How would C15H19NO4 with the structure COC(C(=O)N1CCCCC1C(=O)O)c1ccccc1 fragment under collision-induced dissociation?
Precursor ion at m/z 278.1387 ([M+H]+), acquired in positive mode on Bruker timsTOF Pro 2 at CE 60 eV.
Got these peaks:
| Product m/z | Height | Ion |
| ---: | ---: | ---: |
| 77.039 | 278 | C6H5+ |
| 79.055 | 588 | C6H7+ |
| 84.080 | 441 | C5H10N+ |
| 91.055 | 1000 | C7H7+ |
| 104.051 | 133 | C7H6N+ |
| 107.050 | 121 | C7H7O+ |
| 128.062 | 115 |  |
| 172.113 | 787 | C12H14N+ |
